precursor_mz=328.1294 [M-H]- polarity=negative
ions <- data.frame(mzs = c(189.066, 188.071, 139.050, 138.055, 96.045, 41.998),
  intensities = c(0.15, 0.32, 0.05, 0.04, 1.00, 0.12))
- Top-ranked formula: C17H19N3O4
- State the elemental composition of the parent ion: C17H18N3O4-
- Functional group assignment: lactam; methoxy; urea; benzene ring; furan
- 2D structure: COc1cccc(N2CC(NC(=O)NCc3ccco3)CC2=O)c1
- Instrument: Orbitrap ID-X
- Collision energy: NCE 30%
